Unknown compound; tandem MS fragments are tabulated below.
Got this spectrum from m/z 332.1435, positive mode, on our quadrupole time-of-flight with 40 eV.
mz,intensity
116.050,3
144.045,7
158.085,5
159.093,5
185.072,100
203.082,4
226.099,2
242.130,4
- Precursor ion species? [M+H]+
- Which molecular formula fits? C17H21N3O2S
- Annotated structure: Cc1nn(-c2ccccc2)cc1C(=O)N1CC(C)S(=O)C(C)C1
